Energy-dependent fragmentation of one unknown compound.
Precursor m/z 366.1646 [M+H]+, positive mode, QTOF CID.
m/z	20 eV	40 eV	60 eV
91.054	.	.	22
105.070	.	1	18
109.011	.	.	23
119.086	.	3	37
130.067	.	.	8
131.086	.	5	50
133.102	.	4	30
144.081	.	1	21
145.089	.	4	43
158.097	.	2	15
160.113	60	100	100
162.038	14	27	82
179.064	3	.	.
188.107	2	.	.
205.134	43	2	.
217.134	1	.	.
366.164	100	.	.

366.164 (C21H24N3OS+) is most intense at low collision energy but is overtaken by 160.113 (C11H14N+) at high collision energy.
FRAGMENTS: 205.134 C12H17N2O+; 162.038 C9H8NS+; 160.113 C11H14N+; 158.097 C11H12N+; 145.089 C10H11N+; 144.081 C10H10N+; 133.102 C10H13+; 131.086 C10H11+
FORMULA: C21H23N3OS
SMILES: Cc1ccc2c(c1)CCN(CC(=O)NCCc1nc3ccccc3s1)C2
